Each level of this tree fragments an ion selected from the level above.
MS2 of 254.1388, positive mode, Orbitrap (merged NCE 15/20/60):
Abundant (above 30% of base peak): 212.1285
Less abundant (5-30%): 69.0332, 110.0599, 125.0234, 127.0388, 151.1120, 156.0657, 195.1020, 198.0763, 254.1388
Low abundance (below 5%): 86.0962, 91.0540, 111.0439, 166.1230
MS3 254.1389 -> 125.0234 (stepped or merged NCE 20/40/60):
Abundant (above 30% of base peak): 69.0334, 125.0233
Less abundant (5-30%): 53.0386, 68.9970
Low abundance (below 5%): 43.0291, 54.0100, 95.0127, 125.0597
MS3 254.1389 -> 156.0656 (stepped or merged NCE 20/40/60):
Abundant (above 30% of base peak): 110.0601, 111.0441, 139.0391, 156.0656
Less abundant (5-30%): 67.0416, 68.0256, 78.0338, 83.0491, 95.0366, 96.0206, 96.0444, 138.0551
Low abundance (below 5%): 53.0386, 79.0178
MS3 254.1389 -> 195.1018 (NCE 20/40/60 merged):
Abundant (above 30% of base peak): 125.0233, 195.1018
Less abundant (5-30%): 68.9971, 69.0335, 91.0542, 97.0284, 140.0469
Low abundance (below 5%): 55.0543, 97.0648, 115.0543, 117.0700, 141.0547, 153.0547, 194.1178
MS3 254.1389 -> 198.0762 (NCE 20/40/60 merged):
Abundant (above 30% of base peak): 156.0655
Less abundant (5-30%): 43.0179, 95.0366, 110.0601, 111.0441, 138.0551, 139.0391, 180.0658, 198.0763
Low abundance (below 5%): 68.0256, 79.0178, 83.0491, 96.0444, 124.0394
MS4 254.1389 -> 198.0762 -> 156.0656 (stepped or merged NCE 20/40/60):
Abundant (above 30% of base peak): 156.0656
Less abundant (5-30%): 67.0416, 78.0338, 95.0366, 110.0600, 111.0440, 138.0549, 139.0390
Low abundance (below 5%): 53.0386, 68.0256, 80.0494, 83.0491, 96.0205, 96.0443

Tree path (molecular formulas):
C13H20NO4+ -(C7H15NO)-> C6H5O3+
C13H20NO4+ -(C6H10O)-> C7H10NO3+
C13H20NO4+ -(C2H5NO)-> C11H15O3+
C13H20NO4+ -(C4H8)-> C9H12NO4+ -(C2H2O)-> C7H10NO3+
adduct	[M+H]+
formula	C13H19NO4
smiles	CCC(C)C(NC(C)=O)c1cc(OC)cc(=O)o1
name	Campyrone A
